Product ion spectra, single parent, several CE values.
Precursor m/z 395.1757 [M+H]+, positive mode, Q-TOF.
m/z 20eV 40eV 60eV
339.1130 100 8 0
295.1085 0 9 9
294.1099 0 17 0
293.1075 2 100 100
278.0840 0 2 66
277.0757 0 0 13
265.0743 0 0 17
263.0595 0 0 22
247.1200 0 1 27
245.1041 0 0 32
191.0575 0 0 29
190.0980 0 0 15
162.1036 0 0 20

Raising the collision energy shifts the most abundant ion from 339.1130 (C14H19N4O4S+) to 293.1075 (C13H17N4O2S+).
{"fragments": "339.1130 C14H19N4O4S+, 293.1075 C13H17N4O2S+, 277.0757 C12H13N4O2S+, 265.0743 C11H13N4O2S+, 263.0595 C11H11N4O2S+, 247.1200 C12H15N4O2+, 245.1041 C12H13N4O2+, 191.0575 C8H7N4O2+", "formula": "C18H26N4O4S", "smiles": "Cn1c(=O)c2c(SCC(=O)OC(C)(C)C)nc(C(C)(C)C)nc2n(C)c1=O"}
